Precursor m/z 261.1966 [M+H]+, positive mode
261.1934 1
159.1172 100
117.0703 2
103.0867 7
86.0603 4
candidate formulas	C16H24N2O (+1.8 ppm), C13H25FN2O2 (-2.6 ppm), C15H29ClO (-5.3 ppm), C9H21FN8 (+7.7 ppm); 5 CHNOPSFCl formulas within 10 ppm
formula	C16H24N2O
fragments	159.1172 C12H15+; 103.0867 C4H11N2O+; 86.0603 C4H8NO+
groups	amide; primary amine; benzene ring
smiles	CC(CN)C(=O)NC(C)c1ccc2c(c1)CCCC2
instrument	Bruker timsTOF Pro 2
collision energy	20 eV
ccs	173.7
